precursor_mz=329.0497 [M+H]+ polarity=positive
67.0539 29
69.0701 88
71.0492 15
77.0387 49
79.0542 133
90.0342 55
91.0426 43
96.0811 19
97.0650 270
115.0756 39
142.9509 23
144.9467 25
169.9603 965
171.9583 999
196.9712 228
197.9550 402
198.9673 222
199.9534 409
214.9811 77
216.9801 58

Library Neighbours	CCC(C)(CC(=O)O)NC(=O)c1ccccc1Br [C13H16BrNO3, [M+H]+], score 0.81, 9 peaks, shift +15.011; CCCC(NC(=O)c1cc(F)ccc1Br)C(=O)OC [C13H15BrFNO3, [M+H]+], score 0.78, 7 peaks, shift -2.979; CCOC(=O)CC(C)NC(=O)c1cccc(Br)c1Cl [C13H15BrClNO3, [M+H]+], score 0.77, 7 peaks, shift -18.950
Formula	C13H17BrN2O3
Precursor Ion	C13H18BrN2O3+
Fragments	214.9811 C7H8BrN2O+; 197.9550 C7H5BrNO+; 196.9712 C7H6BrN2+; 169.9603 C6H5BrN+; 97.0650 C6H9O+; 90.0342 C6H4N+; 79.0542 C6H7+; 69.0701 C5H9+
Groups	amide; alcohol; pyridine; aryl bromide
Smiles	Cc1ccc(Br)c(C(=O)NC2(CCO)CCOC2)n1
Instrument	Bruker timsTOF Pro 2
Collision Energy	40 eV
Ccs	162.5
